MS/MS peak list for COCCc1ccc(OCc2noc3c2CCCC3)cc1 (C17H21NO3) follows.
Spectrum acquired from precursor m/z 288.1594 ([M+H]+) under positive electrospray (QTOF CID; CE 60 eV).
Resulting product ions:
Peak;m/z (Th);abundance
1;77.039;1.00
2;79.054;0.59
3;80.052;0.25
4;91.055;0.44
5;93.058;0.21
6;103.055;0.18
7;107.049;0.17
8;115.055;0.16
CCS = 176.3
